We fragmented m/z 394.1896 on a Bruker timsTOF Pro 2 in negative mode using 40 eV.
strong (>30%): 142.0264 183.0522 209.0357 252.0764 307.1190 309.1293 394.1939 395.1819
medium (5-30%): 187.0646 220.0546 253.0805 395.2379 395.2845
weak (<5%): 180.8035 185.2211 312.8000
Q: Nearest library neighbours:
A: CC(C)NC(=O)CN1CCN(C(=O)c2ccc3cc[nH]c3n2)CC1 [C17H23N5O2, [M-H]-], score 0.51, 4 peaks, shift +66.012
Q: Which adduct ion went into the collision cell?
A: [M-H]-
Q: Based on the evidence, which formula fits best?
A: C21H25N5O3
Q: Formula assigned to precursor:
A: C21H24N5O3-
Q: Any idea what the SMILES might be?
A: CC(C)NC(=O)CN1CCN(C(=O)c2c[nH]nc2-c2cc3ccccc3o2)CC1
